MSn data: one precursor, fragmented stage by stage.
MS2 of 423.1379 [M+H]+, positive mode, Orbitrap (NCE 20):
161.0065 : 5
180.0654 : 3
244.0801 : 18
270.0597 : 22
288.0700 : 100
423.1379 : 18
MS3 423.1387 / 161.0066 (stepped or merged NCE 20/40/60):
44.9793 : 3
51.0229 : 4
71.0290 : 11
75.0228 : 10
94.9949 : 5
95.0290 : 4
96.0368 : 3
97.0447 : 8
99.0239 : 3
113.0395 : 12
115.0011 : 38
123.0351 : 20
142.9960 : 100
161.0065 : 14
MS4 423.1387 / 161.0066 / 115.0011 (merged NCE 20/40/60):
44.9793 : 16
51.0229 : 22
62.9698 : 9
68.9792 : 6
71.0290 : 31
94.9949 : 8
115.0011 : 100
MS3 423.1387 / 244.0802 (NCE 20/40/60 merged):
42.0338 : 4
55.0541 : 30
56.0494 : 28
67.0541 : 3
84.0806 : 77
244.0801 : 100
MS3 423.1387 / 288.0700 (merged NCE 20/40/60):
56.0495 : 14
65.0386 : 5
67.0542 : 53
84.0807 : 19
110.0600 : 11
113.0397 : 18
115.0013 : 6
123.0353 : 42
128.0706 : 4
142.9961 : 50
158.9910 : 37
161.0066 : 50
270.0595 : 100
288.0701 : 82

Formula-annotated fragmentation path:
C20H24FN2O5S+, minus C14H18N2O3 gives C6H6FO2S+, minus CH2O2 gives C5H4FS+
C20H24FN2O5S+, minus C9H9NO3 gives C11H15FNO2S+
Composition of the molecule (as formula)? C20H23FN2O5S. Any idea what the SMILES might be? COc1cccc(NC(=O)N2CCC(S(=O)(=O)c3ccc(F)cc3)CC2)c1OC.
